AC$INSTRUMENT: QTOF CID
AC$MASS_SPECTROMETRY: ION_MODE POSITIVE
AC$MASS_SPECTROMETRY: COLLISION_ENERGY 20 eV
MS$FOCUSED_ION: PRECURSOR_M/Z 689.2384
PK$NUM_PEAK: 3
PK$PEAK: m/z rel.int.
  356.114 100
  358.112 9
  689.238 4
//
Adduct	[2M+Na]+
Formula	C17H20ClN3O2
